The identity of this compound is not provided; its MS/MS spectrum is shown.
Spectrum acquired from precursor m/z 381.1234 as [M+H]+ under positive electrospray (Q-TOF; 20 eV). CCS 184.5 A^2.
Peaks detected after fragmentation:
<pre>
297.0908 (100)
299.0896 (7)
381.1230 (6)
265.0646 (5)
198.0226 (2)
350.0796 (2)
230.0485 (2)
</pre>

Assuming [M+H]+, what neutral mass results? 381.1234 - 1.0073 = 380.1161 Da.
148 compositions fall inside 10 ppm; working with C16H20N4O5S (+1.8 ppm; RDBE 9).
Consistent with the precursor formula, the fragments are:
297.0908 C13H17N2O4S+, loss of C3H4N2O
265.0646 C12H13N2O3S+, loss of C4H8N2O2
Name: 4-{[(2R,4S)-4-methoxy-2-(3-methyl-1,2,4-oxadiazol-5-yl)pyrrolidin-1-yl]sulfonyl}-N-methylbenzamide; Formula: C16H20N4O5S; SMILES: CNC(=O)c1ccc(S(=O)(=O)N2CC(OC)CC2c2nc(C)no2)cc1
